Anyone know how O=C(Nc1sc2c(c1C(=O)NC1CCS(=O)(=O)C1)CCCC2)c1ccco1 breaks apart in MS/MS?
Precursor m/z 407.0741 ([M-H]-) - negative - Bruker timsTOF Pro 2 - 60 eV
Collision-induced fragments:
78.9859/0.22 CH3O2S-
136.0403/0.32
150.0021/0.76
150.0380/0.14 C8H8NS-
178.0332/1.00 C9H8NOS-
215.0285/0.15 C11H7N2OS-
243.0231/0.13 C12H7N2O2S-
271.0546/0.22 C14H11N2O2S-
Collision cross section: 194.1
